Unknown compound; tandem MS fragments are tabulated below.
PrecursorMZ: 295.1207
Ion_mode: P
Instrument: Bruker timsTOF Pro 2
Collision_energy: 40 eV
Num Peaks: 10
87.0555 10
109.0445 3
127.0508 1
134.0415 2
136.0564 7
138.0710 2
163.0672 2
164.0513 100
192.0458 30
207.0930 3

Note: [M+H]+ assumed; M = 295.1207 - 1.0073 = 294.1134 Da.
Mass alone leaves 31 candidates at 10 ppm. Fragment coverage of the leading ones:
C12H22O6S -1.0 ppm, 88%
C13H15FN4O3 +2.1 ppm, 100%
C9H14N10S +3.6 ppm, 88%
C8H16ClFN8O +5.0 ppm, 94%
C16H14N4O2 +5.9 ppm, 90%
Best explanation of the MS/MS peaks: C13H15FN4O3 (+2.1 ppm, RDBE 8).
Product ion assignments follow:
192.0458 C10H7FNO2+, loss of C3H9N3O
164.0513 C9H7FNO+, loss of C4H9N3O2
136.0564 C8H7FN+, loss of C5H9N3O3
109.0445 C7H6F+, loss of C6H10N4O3; fluorobenzyl
87.0555 C3H7N2O+, loss of C10H9FN2O2
These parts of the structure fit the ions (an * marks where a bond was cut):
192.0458 *C(=O)CNc1cc(C(*)=O)cc(F)c1C
136.0564 *CNc1cc(*)cc(F)c1C
109.0445 *c1cc(*)c(C)c(F)c1
87.0555 *N1CCNC1=O
Confirmed: Cc1c(F)cc(C(N)=O)cc1NCC(=O)N1CCNC1=O (C13H15FN4O3).
